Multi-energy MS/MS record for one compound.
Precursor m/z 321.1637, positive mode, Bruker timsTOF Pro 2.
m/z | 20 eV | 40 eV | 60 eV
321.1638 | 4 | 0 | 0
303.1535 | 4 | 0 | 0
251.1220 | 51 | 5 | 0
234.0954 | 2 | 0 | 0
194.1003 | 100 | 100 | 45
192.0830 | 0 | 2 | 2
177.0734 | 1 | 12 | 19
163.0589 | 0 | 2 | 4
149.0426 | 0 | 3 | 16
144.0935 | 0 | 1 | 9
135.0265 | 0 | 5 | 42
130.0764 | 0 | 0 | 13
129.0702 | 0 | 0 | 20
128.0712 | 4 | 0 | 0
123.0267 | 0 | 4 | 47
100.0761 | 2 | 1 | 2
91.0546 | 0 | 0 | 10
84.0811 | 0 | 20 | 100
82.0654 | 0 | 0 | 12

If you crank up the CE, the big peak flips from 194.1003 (C11H16NS+) to 84.0811 (C5H10N+).
Q: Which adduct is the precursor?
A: [M+H]+
Q: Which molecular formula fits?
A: C17H24N2O2S
Q: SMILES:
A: CCCC(=O)NCC(=O)N1CCC(CSc2ccccc2)C1
Q: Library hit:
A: N-(2-oxo-2-{3-[(phenylsulfanyl)methyl]pyrrolidin-1-yl}ethyl)butanamide
